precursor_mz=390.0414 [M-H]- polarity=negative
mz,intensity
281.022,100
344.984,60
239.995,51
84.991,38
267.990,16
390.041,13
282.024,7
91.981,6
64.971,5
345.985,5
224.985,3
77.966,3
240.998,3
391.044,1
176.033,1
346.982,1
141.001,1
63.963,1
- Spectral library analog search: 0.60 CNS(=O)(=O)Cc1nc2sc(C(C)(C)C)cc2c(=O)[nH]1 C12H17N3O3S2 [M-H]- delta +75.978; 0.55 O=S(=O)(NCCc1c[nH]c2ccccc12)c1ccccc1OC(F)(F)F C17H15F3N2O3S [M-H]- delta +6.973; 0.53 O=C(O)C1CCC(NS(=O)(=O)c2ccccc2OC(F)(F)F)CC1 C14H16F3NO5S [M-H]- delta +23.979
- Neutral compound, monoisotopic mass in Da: 391.0483
- Which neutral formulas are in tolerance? C11H16F3N3O5S2 (+0.8 ppm), C12H12F3N7OS2 (-2.6 ppm), C13H17ClF3NO5S (+4.8 ppm), C15H14ClF3N3O2P (+5.8 ppm); 191 CHNOPSFCl formulas within 10 ppm
- Formula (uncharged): C11H16F3N3O5S2
- SMILES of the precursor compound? CN(C)S(=O)(=O)NCCNS(=O)(=O)c1ccccc1OC(F)(F)F
- Instrument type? Bruker timsTOF Pro 2
- Which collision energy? stepped 20/40/60 eV
- Collision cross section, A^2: 175.2
